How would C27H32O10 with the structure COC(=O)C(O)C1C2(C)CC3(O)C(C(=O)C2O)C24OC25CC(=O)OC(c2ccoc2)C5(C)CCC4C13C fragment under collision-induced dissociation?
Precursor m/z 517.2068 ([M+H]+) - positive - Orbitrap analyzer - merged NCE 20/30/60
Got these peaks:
strong (>30%): 67.0541 95.0490 [C6H7O+] 357.1496 403.1546 [C25H23O5+] 439.1757 [C25H27O7+] 481.1861 [C27H29O8+] 499.1968 [C27H31O9+] 517.2072 [C27H33O10+]
medium (5-30%): 81.0333 [C5H5O+] 145.0648 [C10H9O+] 235.1122 253.1079 [C13H17O5+] 295.1338 [C19H19O3+] 329.1546 347.1640 [C23H23O3+] 375.1611 [C24H23O4+] 385.1446 421.1655 [C25H25O6+] 435.1805 [C26H27O6+] 453.1912 [C26H29O7+]
